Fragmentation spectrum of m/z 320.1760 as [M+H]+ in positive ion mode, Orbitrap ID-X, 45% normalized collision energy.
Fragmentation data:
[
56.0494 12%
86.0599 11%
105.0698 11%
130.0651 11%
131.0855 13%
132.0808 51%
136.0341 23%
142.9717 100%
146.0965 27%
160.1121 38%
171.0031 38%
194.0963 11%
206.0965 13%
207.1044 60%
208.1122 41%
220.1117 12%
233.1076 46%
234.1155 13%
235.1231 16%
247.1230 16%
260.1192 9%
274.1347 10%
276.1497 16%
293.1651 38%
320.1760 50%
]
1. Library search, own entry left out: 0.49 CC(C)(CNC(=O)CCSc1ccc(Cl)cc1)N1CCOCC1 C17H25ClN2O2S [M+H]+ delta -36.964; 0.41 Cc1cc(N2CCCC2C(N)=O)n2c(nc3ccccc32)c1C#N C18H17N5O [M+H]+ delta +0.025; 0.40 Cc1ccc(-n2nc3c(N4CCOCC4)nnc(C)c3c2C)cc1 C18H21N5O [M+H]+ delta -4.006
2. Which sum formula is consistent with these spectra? C20H21N3O
